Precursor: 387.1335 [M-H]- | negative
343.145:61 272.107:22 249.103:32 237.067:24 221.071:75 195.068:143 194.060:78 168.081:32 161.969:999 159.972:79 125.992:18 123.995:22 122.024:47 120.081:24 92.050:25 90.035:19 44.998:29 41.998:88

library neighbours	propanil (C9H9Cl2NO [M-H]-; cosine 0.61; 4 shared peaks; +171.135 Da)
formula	C23H20N2O4
precursor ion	C23H19N2O4-
rdbe	15
instrument	Orbitrap ID-X
collision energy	NCE 60
